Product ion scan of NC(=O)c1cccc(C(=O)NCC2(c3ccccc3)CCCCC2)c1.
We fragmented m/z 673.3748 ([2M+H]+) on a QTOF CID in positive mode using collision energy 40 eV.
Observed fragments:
mz,intensity
91.0550,2
165.0663,30
173.1323,2
337.1915,100
CCS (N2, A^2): 263.7
